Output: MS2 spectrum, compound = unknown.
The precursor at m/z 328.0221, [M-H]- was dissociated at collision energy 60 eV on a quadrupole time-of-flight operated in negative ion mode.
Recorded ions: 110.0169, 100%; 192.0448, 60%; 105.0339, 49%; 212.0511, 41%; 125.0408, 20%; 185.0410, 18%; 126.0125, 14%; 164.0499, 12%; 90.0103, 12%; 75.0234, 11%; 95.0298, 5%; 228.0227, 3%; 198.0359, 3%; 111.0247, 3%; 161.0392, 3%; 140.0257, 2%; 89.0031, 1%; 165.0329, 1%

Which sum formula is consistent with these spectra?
C14H13ClFNO3S
Report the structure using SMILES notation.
COc1ccc(S(=O)(=O)Nc2ccc(Cl)cc2C)c(F)c1
